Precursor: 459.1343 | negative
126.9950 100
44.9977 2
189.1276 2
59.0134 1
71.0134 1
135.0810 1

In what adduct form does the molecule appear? [M+Cl]-
Exact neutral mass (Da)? 424.1653
Which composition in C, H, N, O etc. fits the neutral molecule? C22H29ClO6
What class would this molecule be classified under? Lipids and lipid-like molecules > Fatty Acyls > Eicosanoids
Which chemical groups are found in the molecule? carboxylic acid; alcohol; benzene ring; aryl chloride
Elucidated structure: O=C(O)CCCC=CCC1C(O)CC(O)C1C=CC(O)COc1cccc(Cl)c1
What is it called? cloprostenol
Which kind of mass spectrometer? Orbitrap ID-X
Energy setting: NCE 60
